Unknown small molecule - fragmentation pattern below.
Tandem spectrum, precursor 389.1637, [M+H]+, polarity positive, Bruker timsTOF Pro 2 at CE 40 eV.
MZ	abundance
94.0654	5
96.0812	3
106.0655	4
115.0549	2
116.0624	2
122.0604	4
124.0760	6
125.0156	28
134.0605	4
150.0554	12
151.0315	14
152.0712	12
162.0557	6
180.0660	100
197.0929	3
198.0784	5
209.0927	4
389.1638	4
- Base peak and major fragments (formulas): 198.0784 C12H10N2O+; 180.0660 C9H10NO3+; 162.0557 C9H8NO2+; 152.0712 C8H10NO2+; 151.0315 C9H8Cl+; 150.0554 C8H8NO2+; 125.0156 C7H6Cl+; 124.0760 C7H10NO+
- Chemical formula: C21H25ClN2O3
- RDBE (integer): 10
- Can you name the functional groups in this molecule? amide, benzene ring, aryl chloride
- Tentative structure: O=C(c1coc(C2CCOCC2)n1)N1CCCCCC1c1ccc(Cl)cc1
